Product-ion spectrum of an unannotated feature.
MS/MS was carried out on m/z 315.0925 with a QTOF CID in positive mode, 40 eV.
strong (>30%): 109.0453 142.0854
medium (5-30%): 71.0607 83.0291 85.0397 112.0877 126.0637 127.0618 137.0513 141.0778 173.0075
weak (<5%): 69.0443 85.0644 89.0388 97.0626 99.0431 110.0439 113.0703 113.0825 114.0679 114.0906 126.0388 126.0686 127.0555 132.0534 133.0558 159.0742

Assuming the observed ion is [M+H]+, M is 315.0925 - 1.0073 = 314.0852 Da.
Of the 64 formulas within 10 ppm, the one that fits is C12H15FN4O3S (+1.1 ppm, RDBE 7).
Given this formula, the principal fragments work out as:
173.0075 C7H6FO2S+, loss of C5H10N4O
127.0618 C4H7N4O+, loss of C8H9FO2S
109.0453 C7H6F+, loss of C5H10N4O3S; fluorobenzyl
85.0397 C3H5N2O+, loss of C9H11FN2O2S
Conclusion: N-{[3-(dimethylamino)-1,2,4-oxadiazol-5-yl]methyl}-3-fluoro-4-methylbenzene-1-sulfonamide, C12H15FN4O3S, Cc1ccc(S(=O)(=O)NCc2nc(N(C)C)no2)cc1F.
